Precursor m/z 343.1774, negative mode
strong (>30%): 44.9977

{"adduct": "[M+HCOO]-", "formula": "C17H22N4O", "name": "N-{[3-(4-cyclopentyl-1H-1,2,3-triazol-1-yl)phenyl]methyl}propanamide", "smiles": "CCC(=O)NCc1cccc(-n2cc(C3CCCC3)nn2)c1", "instrument": "Orbitrap ID-X", "collision_energy": "60% (normalized)"}
